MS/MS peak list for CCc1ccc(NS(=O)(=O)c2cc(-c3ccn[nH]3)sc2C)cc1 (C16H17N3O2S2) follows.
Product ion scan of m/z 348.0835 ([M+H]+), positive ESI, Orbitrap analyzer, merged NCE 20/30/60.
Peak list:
strong (>30%): 106.0648 [C7H8N+] 120.0803 [C8H10N+] 121.0880 [C8H11N+] 163.0322 [C8H7N2S+] 164.0400 [C8H8N2S+] 348.0827 [C16H18N3O2S2+]
medium (5-30%): 93.0695 [C7H9+] 96.0024 [C5H4S+] 131.0600 165.0476 [C8H9N2S+] 226.9939 [C8H7N2O2S2+] 284.1218
